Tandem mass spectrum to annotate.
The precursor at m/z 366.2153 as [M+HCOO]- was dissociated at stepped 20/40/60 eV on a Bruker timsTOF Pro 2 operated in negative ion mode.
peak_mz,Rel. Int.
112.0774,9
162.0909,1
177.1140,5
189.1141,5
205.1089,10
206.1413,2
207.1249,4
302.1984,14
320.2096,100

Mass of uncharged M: 321.2165
Parent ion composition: C17H28N5O4-
Interpreted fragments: 320.2096 C16H26N5O2-, 302.1984 C16H24N5O-, 205.1089 C10H13N4O-, 189.1141 C10H13N4-, 112.0774 C6H10NO-
Fragment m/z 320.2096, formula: C16H26N5O2-
What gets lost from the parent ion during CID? CH2O2 (formic acid from the adduct) to 320.2096
Molecular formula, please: C16H27N5O2
What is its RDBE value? 6
Identify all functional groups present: amide; alcohol; aniline nitrogen
Predicted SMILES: CC1CC(C(=O)NCC2CC(c3nnc(N(C)C)[nH]3)CC2O)C1
